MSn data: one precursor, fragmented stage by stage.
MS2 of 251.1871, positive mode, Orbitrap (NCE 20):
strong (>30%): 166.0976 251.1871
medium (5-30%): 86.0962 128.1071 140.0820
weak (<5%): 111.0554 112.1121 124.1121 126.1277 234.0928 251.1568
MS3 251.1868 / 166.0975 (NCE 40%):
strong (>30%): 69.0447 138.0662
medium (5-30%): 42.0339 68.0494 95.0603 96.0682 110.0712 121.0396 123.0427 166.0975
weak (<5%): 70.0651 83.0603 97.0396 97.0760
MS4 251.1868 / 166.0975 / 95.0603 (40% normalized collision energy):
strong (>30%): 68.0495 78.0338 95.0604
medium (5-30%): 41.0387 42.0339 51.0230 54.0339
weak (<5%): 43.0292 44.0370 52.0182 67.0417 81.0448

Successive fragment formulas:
C13H23N4O+, minus C5H11N gives C8H12N3O+, minus C3H5NO gives C5H7N2+
- What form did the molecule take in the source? [M+H]+
- Empirical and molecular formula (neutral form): C13H22N4O
- Proposed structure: CCN(C(=O)Nc1c(C)nn(CC)c1C)C1CC1
